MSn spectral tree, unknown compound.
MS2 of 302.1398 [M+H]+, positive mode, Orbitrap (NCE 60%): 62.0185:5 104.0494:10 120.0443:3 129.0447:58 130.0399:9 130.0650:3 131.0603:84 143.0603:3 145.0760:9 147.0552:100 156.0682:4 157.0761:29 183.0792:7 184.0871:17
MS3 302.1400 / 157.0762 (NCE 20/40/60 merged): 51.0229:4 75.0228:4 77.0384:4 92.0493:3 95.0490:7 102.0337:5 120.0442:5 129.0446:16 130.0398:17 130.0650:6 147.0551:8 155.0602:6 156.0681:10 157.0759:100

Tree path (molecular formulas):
C18H16N5+, minus C8H7N3 gives C10H9N2+
Q: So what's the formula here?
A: C18H15N5
Q: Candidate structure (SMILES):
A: c1ccc2nc(N3CC(n4cnc5ccccc54)C3)cnc2c1
